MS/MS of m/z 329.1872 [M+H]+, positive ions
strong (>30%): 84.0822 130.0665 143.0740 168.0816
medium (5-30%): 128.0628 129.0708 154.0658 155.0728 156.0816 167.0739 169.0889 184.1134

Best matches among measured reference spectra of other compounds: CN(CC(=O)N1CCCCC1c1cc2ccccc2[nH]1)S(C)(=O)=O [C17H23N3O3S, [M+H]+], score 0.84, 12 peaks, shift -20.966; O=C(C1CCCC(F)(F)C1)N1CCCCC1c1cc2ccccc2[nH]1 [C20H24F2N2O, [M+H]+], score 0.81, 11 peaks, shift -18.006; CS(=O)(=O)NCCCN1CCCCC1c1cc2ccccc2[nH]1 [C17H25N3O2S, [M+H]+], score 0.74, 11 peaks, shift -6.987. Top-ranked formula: C19H24N2O3. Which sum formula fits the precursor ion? C19H25N2O3+. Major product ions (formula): 169.0889 C12H11N+; 168.0816 C12H10N+; 156.0816 C11H10N+; 154.0658 C11H8N+; 143.0740 C10H9N+; 130.0665 C9H8N+; 129.0708 C10H9+; 84.0822 C5H10N+. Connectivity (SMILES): COC(=O)CC(C)C(=O)N1CCCCC1c1cc2ccccc2[nH]1. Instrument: Bruker timsTOF Pro 2. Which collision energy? 60 eV.
